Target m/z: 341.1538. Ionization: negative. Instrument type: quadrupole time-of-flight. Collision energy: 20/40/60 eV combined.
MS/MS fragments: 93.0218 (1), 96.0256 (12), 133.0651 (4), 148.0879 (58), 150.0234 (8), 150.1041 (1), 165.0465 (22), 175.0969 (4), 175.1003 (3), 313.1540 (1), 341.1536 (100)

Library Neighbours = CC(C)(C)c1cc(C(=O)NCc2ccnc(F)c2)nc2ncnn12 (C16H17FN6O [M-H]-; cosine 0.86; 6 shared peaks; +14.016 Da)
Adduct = [M-H]-
Neutral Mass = 342.1604
Candidate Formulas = C17H19FN6O (+1.9 ppm), C17H27O5P (+4.3 ppm), C16H29ClF2OS (+4.4 ppm); 55 CHNOPSFCl formulas within 10 ppm
Formula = C17H19FN6O
Fragments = 165.0465 C8H6FN2O-, 96.0256 C5H3FN-
Rdbe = 11
Smiles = CC(C)(C)c1cc(C(=O)NC(C)c2cncc(F)c2)nc2ncnn12
